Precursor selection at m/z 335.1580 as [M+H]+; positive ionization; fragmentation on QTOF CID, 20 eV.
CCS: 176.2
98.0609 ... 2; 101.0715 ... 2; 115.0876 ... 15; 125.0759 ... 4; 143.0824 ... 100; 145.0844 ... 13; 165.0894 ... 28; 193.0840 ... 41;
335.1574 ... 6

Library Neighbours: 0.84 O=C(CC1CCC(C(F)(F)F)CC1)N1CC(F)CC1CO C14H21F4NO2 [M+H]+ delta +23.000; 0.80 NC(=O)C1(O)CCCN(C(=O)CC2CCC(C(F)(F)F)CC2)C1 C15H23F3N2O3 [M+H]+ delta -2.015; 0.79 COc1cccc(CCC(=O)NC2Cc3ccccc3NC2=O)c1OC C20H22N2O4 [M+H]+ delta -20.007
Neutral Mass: 334.1504
Candidate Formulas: C15H21F3N2O3 (+0.9 ppm), C21H22N2S (+1.1 ppm), C16H28FO2PS (-7.3 ppm), C18H26N2S2 (-9.0 ppm); 50 CHNOPSFCl formulas within 10 ppm
Formula: C15H21F3N2O3
Fragments: 193.0840 C9H12F3O+; 165.0894 C8H12F3+; 143.0824 C6H11N2O2+
Smiles: CCN(C(=O)CC1CCC(C(F)(F)F)CC1)C1CC(=O)NC1=O
